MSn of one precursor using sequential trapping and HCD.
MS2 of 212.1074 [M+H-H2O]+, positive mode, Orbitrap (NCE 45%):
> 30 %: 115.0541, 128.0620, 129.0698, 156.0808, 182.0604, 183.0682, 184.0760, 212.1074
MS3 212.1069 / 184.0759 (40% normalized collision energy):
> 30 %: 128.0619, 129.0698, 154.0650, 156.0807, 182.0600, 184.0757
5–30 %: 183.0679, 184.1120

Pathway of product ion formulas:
C14H14NO+, minus C2H4 gives C12H10NO+
{"formula": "C14H15NO2", "smiles": "CCn1cc(-c2ccccc2)c(C(=O)O)c1C", "name": "1-Ethyl-2-methyl-4-phenyl-1H-pyrrole-3-carboxylic acid"}
